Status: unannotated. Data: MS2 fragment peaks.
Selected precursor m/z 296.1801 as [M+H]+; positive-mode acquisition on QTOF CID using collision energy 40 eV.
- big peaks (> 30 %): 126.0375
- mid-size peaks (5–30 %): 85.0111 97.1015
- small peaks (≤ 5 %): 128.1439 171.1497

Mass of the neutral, [M+H]+ basis: 296.1801 - 1.0073 = 295.1728 Da
16 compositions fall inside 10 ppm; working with C15H25N3OS (+3.4 ppm; RDBE 5).
Given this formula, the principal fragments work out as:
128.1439 C8H18N+, loss of C7H8N2OS
126.0375 C6H8NS+, loss of C9H18N2O
97.1015 C7H13+, loss of C8H13N3OS
The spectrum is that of 1-methyl-3-[1-(2-methyl-1,3-thiazol-4-yl)ethyl]-1-(4-methylcyclohexyl)urea, C15H25N3OS, SMILES Cc1nc(C(C)NC(=O)N(C)C2CCC(C)CC2)cs1.
